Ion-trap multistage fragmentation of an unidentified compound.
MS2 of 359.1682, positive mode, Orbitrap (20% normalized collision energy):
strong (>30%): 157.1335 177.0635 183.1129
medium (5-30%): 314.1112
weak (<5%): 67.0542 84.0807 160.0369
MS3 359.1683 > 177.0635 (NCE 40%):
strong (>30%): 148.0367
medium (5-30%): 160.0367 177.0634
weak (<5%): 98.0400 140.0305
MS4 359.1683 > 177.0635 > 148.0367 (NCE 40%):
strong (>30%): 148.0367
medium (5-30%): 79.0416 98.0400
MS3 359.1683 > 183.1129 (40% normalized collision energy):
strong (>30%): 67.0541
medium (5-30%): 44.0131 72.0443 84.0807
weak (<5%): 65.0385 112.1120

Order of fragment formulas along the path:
C16H22F3N4O2+ -(C9H14N2O2)-> C7H8F3N2+ -(CH3N)-> C6H5F3N+
C16H22F3N4O2+ -(C7H7F3N2)-> C9H15N2O2+
Question: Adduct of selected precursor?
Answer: [M+H]+
Question: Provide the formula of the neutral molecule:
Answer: C16H21F3N4O2
Question: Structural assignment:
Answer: CCNC(=O)C1(CNC(=O)NCc2cnccc2C(F)(F)F)CCC1
